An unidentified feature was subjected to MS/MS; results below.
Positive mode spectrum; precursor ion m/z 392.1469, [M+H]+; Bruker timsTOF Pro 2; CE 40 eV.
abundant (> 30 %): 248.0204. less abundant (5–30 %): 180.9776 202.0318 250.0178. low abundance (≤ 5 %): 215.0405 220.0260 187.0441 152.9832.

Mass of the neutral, [M+H]+ basis: 392.1469 - 1.0073 = 391.1396 Da
Mass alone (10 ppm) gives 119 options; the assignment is C19H25N3O2S2, error +2.1 ppm, RDBE 9.
MS2 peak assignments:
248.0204 C12H10NOS2+, loss of C7H16N2O
202.0318 C11H8NOS+, loss of C8H18N2OS
180.9776 C8H5OS2+, loss of C11H21N3O
Matched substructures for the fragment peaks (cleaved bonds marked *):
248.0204 *C(=O)c1c(-n2cccc2)sc2c1CCSC2
180.9776 *C(=O)c1c(*)sc2c1CCSC2
In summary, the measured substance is CN(CC(=O)NC(C)(C)C)C(=O)c1c(-n2cccc2)sc2c1CCSC2, of composition C19H25N3O2S2.
